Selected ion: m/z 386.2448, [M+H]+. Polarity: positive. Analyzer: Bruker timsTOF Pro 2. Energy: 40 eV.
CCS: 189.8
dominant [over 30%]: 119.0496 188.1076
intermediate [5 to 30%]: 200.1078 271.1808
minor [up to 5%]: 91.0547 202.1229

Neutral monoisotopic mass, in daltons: 385.2365. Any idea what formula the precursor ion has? C22H32N3O3+. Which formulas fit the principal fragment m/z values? 271.1808 C17H23N2O+, 200.1078 C13H14NO+, 188.1076 C12H14NO+, 119.0496 C8H7O+, 91.0547 C7H7+. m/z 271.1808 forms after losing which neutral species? C5H9NO2. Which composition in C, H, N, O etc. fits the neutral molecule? C22H31N3O3. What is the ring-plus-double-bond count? 9. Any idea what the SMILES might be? O=C(C1CCCCN1C(=O)c1cccc(CN2CCCC2)c1)N1CCOCC1.
